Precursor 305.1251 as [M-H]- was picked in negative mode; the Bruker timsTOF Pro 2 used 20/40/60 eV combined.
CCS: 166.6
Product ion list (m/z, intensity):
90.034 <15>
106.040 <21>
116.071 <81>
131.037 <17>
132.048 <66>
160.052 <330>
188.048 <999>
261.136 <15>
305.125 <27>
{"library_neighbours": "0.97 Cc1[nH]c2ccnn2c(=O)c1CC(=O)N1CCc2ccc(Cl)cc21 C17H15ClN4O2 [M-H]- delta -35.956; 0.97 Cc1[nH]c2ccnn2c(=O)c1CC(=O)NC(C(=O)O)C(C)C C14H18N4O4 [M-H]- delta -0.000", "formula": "C14H18N4O4", "fragments": "188.048 C9H6N3O2-, 160.052 C8H6N3O-, 116.071 C5H10NO2-", "groups": "carboxylic acid, amide, pyrazole, pyrimidine", "smiles": "CCCN(CC(=O)O)C(=O)Cc1c(C)[nH]c2ccnn2c1=O"}
